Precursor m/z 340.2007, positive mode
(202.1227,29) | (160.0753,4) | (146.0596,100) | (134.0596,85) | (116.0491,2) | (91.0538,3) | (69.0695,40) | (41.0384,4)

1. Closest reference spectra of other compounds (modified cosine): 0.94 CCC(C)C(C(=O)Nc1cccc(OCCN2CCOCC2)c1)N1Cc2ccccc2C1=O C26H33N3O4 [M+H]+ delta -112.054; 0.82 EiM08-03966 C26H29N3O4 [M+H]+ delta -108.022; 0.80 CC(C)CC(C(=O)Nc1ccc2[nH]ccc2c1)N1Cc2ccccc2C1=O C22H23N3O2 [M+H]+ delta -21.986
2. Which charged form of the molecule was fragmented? [M+H]+
3. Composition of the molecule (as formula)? C20H25N3O2
4. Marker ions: 91.0538 = benzyl/tropylium
5. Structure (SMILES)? CCC(C)C(C(=O)NCCn1cccc1)N1Cc2ccccc2C1=O
6. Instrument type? Orbitrap ID-X
7. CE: 60% (normalized)
